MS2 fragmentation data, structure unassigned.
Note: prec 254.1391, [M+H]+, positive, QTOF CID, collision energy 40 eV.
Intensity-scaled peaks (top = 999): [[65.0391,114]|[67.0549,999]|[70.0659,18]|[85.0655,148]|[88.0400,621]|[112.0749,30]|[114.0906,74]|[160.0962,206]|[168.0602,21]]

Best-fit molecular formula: C13H19NO4. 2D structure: O=C(O)CN(C(=O)C1CC=CC1)C1CCOCC1. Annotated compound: 2-[1-(cyclopent-3-en-1-yl)-N-(oxan-4-yl)formamido]acetic acid.
